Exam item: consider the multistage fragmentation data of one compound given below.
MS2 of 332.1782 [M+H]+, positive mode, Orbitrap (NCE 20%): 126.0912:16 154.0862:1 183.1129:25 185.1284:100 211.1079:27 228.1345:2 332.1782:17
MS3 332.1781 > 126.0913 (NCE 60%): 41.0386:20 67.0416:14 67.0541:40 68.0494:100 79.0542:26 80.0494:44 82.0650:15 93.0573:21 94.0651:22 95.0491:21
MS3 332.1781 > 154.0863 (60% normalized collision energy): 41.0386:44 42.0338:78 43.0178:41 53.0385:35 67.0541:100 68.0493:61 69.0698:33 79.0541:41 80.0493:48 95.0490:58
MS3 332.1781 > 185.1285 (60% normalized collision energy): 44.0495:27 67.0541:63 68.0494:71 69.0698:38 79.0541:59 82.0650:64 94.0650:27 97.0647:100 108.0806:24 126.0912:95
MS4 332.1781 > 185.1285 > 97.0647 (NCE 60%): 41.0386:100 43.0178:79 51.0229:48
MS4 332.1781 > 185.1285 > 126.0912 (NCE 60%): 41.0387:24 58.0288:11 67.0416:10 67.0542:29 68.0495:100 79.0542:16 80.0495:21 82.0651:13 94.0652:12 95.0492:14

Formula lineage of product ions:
C15H24F2N3O3+ -(C8H12F2N2O2)-> C7H12NO+
C15H24F2N3O3+ -(C7H12F2N2O)-> C8H12NO2+
C15H24F2N3O3+ -(C6H7F2NO)-> C9H17N2O2+ -(C3H8N2O)-> C6H9O+
C15H24F2N3O3+ -(C6H7F2NO)-> C9H17N2O2+ -(C2H5NO)-> C7H12NO+
Formula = C15H23F2N3O3
Smiles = CNC(=O)C12CCOCC1CN(C(=O)NC1CCC(F)(F)C1)C2
